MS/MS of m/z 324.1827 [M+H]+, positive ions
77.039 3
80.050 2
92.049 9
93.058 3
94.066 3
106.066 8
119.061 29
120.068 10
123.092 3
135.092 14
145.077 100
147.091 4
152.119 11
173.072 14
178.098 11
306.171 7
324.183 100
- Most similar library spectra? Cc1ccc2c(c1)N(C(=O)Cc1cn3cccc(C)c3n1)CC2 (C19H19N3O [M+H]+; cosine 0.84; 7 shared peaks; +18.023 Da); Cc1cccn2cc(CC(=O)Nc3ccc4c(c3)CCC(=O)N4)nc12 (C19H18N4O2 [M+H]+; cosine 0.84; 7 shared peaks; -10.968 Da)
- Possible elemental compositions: C15H22FN5O2 (-1.0 ppm), C18H21N5O (+2.5 ppm), C12H23F2N5O3 (-4.6 ppm); 22 CHNOPSFCl formulas within 10 ppm
- Predicted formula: C18H21N5O
- For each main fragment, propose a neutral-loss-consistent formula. 145.077 C9H9N2+, 135.092 C8H11N2+, 119.061 C7H7N2+
- Connectivity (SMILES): Cc1cccn2cc(CC(=O)NCc3ccnc(N(C)C)c3)nc12
- Which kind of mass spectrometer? Bruker timsTOF Pro 2
- Which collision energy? 20/40/60 eV combined
- CCS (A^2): 186.1
